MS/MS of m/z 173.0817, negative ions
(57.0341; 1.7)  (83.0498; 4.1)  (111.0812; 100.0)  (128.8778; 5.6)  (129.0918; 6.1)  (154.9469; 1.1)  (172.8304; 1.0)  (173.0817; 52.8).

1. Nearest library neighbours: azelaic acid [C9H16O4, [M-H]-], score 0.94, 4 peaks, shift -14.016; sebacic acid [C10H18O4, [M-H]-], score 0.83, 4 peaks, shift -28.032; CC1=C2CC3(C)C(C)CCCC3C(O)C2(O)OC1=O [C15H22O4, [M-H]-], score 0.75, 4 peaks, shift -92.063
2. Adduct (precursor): [M-H]-
3. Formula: C8H14O4
4. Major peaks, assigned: 129.0918 C7H13O2-; 111.0812 C7H11O-; 83.0498 C5H7O-
5. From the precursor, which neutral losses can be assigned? CO2 (carbon dioxide) to 129.0918
6. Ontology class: Lipids and lipid-like molecules > Fatty Acyls > Fatty acids and conjugates
7. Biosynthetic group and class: Fatty acids; Fatty Acids and Conjugates
8. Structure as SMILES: O=C(O)CCCCCCC(=O)O
9. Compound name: Octanedioic acid
10. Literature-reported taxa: Stellaria dichotoma, Rhodiola sacra, Trichosanthes tricuspidata and 1 more
11. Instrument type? Orbitrap ID-X
12. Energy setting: 20% (normalized)
